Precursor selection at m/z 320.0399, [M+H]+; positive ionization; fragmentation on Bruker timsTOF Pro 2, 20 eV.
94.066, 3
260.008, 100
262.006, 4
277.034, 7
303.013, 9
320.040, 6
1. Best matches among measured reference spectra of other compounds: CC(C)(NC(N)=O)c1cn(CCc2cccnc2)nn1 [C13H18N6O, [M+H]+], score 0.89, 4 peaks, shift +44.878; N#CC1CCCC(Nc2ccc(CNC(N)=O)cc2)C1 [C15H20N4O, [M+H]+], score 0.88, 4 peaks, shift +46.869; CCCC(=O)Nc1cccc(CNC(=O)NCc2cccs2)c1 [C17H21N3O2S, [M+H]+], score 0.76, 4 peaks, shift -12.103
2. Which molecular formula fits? C14H14BrN3O
3. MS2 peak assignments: 303.013 C14H12BrN2O+, 277.034 C13H14BrN2+, 260.008 C13H11BrN+
4. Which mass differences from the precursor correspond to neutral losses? H3N (ammonia) to 303.013; CHNO (isocyanic acid) to 277.034
5. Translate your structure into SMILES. NC(=O)NC(Cc1ccccn1)c1ccc(Br)cc1
6. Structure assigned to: [1-(4-bromophenyl)-2-(pyridin-2-yl)ethyl]urea
